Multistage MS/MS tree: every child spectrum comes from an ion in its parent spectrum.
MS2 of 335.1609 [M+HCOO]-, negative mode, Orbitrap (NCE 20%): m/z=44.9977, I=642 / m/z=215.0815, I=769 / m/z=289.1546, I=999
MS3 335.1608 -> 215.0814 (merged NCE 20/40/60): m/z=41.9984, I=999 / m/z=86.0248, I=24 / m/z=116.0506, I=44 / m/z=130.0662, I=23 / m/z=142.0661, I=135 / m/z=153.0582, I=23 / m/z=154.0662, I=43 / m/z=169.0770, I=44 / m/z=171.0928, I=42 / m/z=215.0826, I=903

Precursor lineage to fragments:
C17H23N2O5- -(C5H12O3)-> C12H11N2O2-
FORMULA: C16H22N2O3
NAME: Boc-d-tryptophanol
SMILES: CC(C)(C)OC(=O)NC(CO)Cc1c[nH]c2ccccc12
